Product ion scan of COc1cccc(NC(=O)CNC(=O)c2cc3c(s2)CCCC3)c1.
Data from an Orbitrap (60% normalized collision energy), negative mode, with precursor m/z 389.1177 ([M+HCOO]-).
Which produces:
mass	rel_int (%)	ion
205.0610	37.7	C10H9N2O3-
177.0661	17.2	C9H9N2O2-
176.0532	11.1	C10H10NS-
137.0423	73.9	C8H9S-
122.0605	92.2	C7H8NO-
107.0371	34.6	C6H5NO-
44.9977	14.7
41.9980	100.0	CNO-
